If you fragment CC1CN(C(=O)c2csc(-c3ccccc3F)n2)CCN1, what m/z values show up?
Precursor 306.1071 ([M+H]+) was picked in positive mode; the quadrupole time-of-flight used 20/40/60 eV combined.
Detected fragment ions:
30-100%:
306.1076 / 249.0504 / 206.0087 / 205.0241 / 178.0130
5-30%:
289.0810 / 288.0975 / 263.0655 / 134.0409 / 122.0409
0-5%:
224.0184 / 151.0019
CCS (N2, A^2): 167.1
